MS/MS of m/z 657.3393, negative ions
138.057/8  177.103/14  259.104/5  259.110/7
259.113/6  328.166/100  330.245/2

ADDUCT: [2M-H]-
FORMULA: C18H23N3O3
GROUPS: amide, lactam, benzene ring
SMILES: CC(=O)Nc1c(C)ccc(NC(=O)C2CC(=O)N(C3CC3)C2)c1C
INSTRUMENT: Bruker timsTOF Pro 2
COLLISION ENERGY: 20/40/60 eV combined
CCS: 255.8
